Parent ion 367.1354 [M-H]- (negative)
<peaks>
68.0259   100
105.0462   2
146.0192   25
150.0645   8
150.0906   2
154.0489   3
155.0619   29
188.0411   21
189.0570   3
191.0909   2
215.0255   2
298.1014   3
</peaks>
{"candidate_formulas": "C22H21FO4 (+0.8 ppm), C18H20N6OS (+2.0 ppm), C9H24Cl2F2N8O (+2.3 ppm), C20H21ClN4O (+6.2 ppm); 95 CHNOPSFCl formulas within 10 ppm", "formula": "C18H20N6OS", "fragments": "188.0411 C10H8N2S-, 68.0259 C2H2N3-", "smiles": "c1nc(NC(=O)N2CCCC(n3ccnn3)C2)sc1-c1ccccc1C", "instrument": "Bruker timsTOF Pro 2", "collision_energy": "60 eV", "ccs": "195.4"}
